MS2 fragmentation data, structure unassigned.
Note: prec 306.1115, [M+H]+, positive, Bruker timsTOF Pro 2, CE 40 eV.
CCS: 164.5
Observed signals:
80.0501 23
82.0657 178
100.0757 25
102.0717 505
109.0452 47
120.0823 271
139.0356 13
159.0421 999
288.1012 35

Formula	C14H15F4NO2
Name	1-[(2S,4S)-4-fluoro-2-(hydroxymethyl)pyrrolidin-1-yl]-2-[3-(trifluoromethyl)phenyl]ethan-1-one
Smiles	O=C(Cc1cccc(C(F)(F)F)c1)N1CC(F)CC1CO
